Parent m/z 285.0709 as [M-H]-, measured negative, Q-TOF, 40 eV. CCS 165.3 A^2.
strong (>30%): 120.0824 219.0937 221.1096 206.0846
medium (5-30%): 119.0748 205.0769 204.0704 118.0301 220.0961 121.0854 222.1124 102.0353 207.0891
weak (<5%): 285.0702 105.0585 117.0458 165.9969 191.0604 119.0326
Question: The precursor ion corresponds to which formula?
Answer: C15H13N2O2S-
Question: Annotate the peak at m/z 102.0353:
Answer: C7H4N-
Question: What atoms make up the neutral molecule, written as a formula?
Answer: C15H14N2O2S
Question: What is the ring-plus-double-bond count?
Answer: 10
Question: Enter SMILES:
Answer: c1(CC)cccc(NS(=O)(=O)c2cccc(C#N)c2)c1
Question: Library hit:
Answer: 3-cyano-N-(3-ethylphenyl)benzene-1-sulfonamide
